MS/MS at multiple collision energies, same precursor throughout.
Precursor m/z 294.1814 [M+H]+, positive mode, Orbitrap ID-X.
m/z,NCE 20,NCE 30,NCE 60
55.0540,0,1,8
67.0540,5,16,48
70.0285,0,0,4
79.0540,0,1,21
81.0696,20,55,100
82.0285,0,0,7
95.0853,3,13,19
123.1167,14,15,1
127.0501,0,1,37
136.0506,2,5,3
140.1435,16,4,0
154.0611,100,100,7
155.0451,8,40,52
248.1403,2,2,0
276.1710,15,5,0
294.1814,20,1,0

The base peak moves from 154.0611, C6H8N3O2+, at the lowest energy to 81.0696, C6H9+, at the highest.
fragments: 276.1710 C15H22N3O2+, 154.0611 C6H8N3O2+, 140.1435 C9H18N+, 123.1167 C9H15+, 95.0853 C7H11+, 81.0696 C6H9+, 79.0540 C6H7+, 67.0540 C5H7+
formula: C15H23N3O3
smiles: COc1ccc(C(=O)NC(CCO)C2CCCCC2)nn1
